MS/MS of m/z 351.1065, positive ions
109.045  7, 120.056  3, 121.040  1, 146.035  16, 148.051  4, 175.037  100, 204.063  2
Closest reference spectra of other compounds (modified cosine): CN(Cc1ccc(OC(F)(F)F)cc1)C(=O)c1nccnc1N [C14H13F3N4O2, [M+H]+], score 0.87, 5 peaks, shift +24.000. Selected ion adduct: [M+H]+. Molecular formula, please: C16H13F3N4O2. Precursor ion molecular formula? C16H14F3N4O2+. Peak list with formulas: 175.037 C8H6F3O+; 148.051 C7H6N3O+; 146.035 C7H4N3O+. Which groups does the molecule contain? amide; benzene ring; pyrazole; trifluoromethyl. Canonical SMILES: CN(Cc1ccc(OC(F)(F)F)cc1)C(=O)c1cnn2ncccc12. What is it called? N-methyl-N-{[4-(trifluoromethoxy)phenyl]methyl}pyrazolo[1,5-b]pyridazine-3-carboxamide. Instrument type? Bruker timsTOF Pro 2. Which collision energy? 40 eV. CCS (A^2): 178.1.
